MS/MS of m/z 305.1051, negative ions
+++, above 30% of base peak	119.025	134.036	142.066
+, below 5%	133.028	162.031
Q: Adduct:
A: [M-H]-
Q: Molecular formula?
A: C17H14N4O2
Q: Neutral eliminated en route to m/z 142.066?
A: C7H5N3O2
Q: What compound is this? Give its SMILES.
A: O=c1ccc(-c2noc(CCc3c[nH]c4ccccc34)n2)c[nH]1
Q: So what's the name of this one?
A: 5-{5-[2-(1H-INDOL-3-YL)ETHYL]-1,2,4-OXADIAZOL-3-YL}-1,2-DIHYDROPYRIDIN-2-ONE
Q: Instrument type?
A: Orbitrap ID-X
Q: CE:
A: NCE 30%
